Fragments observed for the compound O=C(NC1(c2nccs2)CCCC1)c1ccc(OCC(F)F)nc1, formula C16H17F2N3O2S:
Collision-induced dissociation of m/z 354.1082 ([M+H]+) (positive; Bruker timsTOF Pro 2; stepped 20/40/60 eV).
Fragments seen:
faint (up to 5%): 98.0065 [C4H4NS+] 124.0220 [C6H6NS+]
moderate (5 to 30%): 86.0064 [C3H4NS+] 186.0365 [C8H6F2NO2+] 354.1089 [C16H18F2N3O2S+]
intense (over 30%): 152.0535
